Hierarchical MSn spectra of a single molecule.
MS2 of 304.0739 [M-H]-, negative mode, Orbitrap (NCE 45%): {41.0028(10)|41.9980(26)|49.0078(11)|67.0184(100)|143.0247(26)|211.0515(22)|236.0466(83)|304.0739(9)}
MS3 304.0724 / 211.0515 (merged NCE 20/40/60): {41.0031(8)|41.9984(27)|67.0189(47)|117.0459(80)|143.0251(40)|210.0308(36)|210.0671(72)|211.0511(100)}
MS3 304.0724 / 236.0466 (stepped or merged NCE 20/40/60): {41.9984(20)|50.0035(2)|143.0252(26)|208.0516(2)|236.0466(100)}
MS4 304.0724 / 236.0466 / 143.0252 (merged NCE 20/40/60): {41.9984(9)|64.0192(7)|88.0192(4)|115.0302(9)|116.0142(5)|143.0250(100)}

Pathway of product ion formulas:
C17H10N3O3-, minus C4H4O gives C13H6N3O2-
- Elemental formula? C17H11N3O3
- Annotation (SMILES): O=C(Nc1cccc(-c2nc3ncccc3o2)c1)c1ccco1
